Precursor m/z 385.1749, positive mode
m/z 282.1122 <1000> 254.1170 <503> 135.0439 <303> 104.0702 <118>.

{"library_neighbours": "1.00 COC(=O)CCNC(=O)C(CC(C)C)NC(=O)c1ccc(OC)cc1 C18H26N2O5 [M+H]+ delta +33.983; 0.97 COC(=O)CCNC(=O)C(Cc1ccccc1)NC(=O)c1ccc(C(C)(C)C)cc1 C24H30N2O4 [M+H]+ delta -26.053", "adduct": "[M+H]+", "neutral_mass": "384.1685", "candidate_formulas": "C19H26F2N2O2S (-1.8 ppm), C21H24N2O5 (-2.3 ppm), C11H25ClF4N6O2 (+3.3 ppm); 45 CHNOPSFCl formulas within 5 ppm", "formula": "C21H24N2O5", "fragments": "282.1122 C17H16NO3+; 254.1170 C16H16NO2+; 135.0439 C8H7O2+; 104.0702 C4H10NO2+", "diagnostic_ions": "135.0439 = methylenedioxybenzyl or methoxybenzoyl", "groups": "ester, amide, methoxy, benzene ring", "smiles": "COC(=O)CCNC(=O)C(Cc1ccccc1)NC(=O)c1ccc(OC)cc1", "instrument": "Orbitrap ID-X", "collision_energy": "15% (normalized)"}
